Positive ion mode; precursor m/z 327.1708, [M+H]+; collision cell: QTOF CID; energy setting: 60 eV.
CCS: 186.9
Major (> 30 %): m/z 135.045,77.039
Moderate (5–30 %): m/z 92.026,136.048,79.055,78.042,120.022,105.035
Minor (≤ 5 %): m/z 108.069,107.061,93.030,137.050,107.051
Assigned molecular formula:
C19H22N2O3
Proposed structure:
COc1ccccc1C(=O)Nc1ccc(NC2CCOCC2)cc1
